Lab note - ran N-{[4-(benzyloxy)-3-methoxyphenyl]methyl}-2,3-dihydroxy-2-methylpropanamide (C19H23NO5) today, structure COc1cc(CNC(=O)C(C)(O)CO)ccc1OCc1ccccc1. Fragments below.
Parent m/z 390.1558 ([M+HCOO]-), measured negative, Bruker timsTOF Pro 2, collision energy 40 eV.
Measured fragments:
MAJOR (>30%): m/z 136.0532 [C8H8O2-] 121.0298 [C7H5O2-] 123.0457 [C7H7O2-]
MODERATE (5-30%): m/z 212.0846 [C14H12O2-] 164.0353 86.0257 [C3H4NO2-] 212.0787 150.0556 [C8H8NO2-]
MINOR (<5%): m/z 179.0600 [C9H9NO3-] 314.1392 [C18H20NO4-] 191.0588 [C10H9NO3-] 271.1194 270.1140 [C16H16NO3-] 227.1073 [C15H15O2-] 120.0442 [C7H6NO-] 150.0527 282.1144 [C17H16NO3-]
Collision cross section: 195.5
